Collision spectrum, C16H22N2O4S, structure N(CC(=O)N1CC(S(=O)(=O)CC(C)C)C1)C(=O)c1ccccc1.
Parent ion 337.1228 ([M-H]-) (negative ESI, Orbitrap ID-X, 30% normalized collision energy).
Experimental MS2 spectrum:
data <- data.frame(mz = c(63.9618, 64.9697, 121.0321, 160.0396, 176.0741, 189.0660),
  height = c(32, 3, 100, 7, 17, 11))
